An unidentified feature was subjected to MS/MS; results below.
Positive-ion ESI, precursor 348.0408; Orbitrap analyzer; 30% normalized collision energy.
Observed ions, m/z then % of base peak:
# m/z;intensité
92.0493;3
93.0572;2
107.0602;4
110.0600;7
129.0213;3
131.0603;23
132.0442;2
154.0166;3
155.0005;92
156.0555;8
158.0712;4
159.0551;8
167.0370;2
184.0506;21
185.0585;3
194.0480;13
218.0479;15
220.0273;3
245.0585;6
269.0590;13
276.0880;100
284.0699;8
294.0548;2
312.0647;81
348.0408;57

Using [M+H]+, the arithmetic 348.0408 - 1.0073 gives 347.0335 Da for M.
Entry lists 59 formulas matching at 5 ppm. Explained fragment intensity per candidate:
C13H7ClFN7O2 +0.4 ppm, 76%
C14H11ClN5O2P -1.1 ppm, 77%
C15H11Cl2N5O -1.6 ppm, 76%
C12H14ClN3O5S -2.1 ppm, 72%
C10H8ClF2N7O3 -2.9 ppm, 75%
Result: C15H11Cl2N5O (-1.6 ppm, RDBE 12). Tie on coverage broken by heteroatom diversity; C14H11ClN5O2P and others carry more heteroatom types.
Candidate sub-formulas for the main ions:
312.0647 C15H11ClN5O+, loss of hydrogen chloride (ClH)
284.0699 C14H11ClN5+, loss of CHClO
276.0880 C15H10N5O+, loss of Cl2H2
184.0506 C10H6N3O+, loss of C5H6Cl2N2
107.0602 C6H7N2+, loss of C9H5Cl2N3O
Substructures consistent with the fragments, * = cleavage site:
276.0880 *c1cccc(-n2ncc(NCc3ccccn3)c(*)c2=O)n1
107.0602 *NCc1ccccn1
So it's O=c1c(Cl)c(NCc2ccccn2)cnn1-c1cccc(Cl)n1, which fits C15H11Cl2N5O.
